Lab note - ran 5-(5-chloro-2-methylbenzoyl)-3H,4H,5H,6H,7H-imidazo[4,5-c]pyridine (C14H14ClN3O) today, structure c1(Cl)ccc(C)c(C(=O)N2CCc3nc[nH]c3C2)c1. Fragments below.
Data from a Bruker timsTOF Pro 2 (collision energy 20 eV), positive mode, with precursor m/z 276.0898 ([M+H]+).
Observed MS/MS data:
> 30 %: 107.0611 [C6H7N2+]	153.0109 [C8H6ClO+]	276.0907 [C14H15ClN3O+] | 5–30 %: 170.0374 [C8H9ClNO+] | ≤ 5 %: 80.0503 [C5H6N+]	95.0610 [C5H7N2+]	122.0721 [C6H8N3+]	258.0801 [C14H13ClN3+]
